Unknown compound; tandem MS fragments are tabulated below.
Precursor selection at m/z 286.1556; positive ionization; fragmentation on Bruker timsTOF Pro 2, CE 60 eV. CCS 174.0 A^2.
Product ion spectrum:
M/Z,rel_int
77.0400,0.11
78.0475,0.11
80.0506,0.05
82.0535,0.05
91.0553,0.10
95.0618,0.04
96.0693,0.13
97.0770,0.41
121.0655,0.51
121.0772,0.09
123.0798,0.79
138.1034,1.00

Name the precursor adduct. [M+H]+
Neutral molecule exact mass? 285.1477
Q: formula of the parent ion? C16H20N3O2+
Annotated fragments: 138.1034 C7H12N3+; 123.0798 C8H11O+; 121.0655 C8H9O+; 78.0475 C6H6+; 77.0400 C6H5+
Identify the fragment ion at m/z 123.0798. C8H11O+
Name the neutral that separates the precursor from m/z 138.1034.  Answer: C9H8O2
Signature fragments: 121.0655 = methoxybenzyl, 91.0553 = benzyl/tropylium, 77.0400 = phenyl
Formula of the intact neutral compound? C16H19N3O2
rdbe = 9
What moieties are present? amide; methoxy; benzene ring; pyrimidine
Inferred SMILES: C(=O)(Cc1ccc(OC)cc1)Nc1cc(CC)nc(C)n1
